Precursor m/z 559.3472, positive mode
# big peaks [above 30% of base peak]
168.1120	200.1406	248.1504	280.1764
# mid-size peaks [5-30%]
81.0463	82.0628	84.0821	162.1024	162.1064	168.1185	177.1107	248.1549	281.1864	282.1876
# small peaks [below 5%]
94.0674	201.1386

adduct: [2M+H]+
neutral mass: 279.1695
formula: C13H21N5O2
smiles: COCCN1C(=O)NC2CN(Cc3cc[nH]n3)CCC21
instrument: Bruker timsTOF Pro 2
collision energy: 60 eV
ccs: 218.7
